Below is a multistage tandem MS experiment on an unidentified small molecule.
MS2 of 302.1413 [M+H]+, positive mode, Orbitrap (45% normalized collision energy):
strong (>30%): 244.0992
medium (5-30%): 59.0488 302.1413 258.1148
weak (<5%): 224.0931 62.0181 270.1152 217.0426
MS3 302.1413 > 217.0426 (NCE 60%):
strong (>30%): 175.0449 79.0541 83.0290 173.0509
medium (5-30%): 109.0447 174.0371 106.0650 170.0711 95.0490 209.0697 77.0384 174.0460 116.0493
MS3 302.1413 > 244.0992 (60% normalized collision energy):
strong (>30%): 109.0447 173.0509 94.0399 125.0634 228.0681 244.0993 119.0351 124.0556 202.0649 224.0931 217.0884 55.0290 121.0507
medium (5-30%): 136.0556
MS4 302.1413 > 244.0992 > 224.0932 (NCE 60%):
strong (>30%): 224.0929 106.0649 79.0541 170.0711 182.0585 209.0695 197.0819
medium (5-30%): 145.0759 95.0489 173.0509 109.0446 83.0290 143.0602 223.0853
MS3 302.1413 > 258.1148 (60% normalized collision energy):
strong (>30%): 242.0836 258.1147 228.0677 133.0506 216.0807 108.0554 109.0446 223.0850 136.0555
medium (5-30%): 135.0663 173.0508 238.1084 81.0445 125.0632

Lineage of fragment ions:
C15H17FN5O+ -(C3H6O)-> C12H11FN5+ -(FH)-> C12H10N5+
C15H17FN5O+ -(C2H4O)-> C13H13FN5+
1. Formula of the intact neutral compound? C15H16FN5O
2. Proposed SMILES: C(COC)n1cnc2c(Nc3cc(F)ccc3C)ncnc21
3. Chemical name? N-(5-fluoro-2-methylphenyl)-9-(2-methoxyethyl)-9H-purin-6-amine
